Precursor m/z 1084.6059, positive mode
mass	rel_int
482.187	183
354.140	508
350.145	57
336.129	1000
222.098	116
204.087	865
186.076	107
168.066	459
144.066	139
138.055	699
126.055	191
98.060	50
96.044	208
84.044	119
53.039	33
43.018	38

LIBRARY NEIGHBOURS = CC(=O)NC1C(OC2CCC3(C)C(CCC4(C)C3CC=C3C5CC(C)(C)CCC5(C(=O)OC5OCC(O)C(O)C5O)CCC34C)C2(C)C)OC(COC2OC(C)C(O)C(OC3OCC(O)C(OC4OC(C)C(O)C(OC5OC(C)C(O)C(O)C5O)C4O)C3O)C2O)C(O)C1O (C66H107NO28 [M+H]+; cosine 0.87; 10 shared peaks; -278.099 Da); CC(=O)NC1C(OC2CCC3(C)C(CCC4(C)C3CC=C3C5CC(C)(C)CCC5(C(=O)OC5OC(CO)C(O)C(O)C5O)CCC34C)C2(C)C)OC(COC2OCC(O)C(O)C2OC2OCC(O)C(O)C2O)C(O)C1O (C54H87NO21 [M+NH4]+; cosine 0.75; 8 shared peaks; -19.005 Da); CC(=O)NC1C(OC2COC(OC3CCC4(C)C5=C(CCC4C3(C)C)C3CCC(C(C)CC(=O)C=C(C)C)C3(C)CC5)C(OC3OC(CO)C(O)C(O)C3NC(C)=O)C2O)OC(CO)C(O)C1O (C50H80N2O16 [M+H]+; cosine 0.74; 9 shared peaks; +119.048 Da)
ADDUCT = [M+H]+
FORMULA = C55H89NO20
FRAGMENTS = 482.187 C19H32NO13+; 204.087 C8H14NO5+; 96.044 C5H6NO+
CLASS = Lipids and lipid-like molecules > Prenol lipids > Terpene glycosides
SMILES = CC(=O)NC1C(OC2CCC3(C)C(CCC4(C)C3CC=C3C5CC(C)(C)CCC5(C(=O)OC5OCC(O)C(O)C5O)CCC34C)C2(C)C)OC(COC2OC(C)C(O)C(OC3OC(C)C(O)C(O)C3O)C2O)C(O)C1O
INSTRUMENT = Orbitrap ID-X, MSn scans merged into one pseudo-MS2
COLLISION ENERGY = merged NCE 15/20/40/60
